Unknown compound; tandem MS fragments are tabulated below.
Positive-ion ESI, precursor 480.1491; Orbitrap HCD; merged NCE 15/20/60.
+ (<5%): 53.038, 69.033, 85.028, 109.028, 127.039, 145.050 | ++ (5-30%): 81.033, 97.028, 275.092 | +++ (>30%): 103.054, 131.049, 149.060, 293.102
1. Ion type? [M+NH4]+
2. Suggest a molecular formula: C22H22O11
3. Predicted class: Tannins
4. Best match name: 1-O-Galloyl-6-O-cinnamoylglucose
5. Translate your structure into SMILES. O=C(C=Cc1ccccc1)OCC1OC(OC(=O)c2cc(O)c(O)c(O)c2)C(O)C(O)C1O
